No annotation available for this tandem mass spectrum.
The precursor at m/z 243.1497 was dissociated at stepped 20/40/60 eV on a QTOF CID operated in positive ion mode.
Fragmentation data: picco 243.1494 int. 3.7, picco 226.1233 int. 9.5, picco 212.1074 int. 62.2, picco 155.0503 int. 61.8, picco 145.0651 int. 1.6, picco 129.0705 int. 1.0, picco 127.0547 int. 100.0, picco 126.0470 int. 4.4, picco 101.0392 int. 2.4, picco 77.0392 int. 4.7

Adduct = [M+H]+
Formula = C15H18N2O
Groups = amide; primary amine; benzene ring
Smiles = CC(CN)N(C)C(=O)c1ccc2ccccc2c1
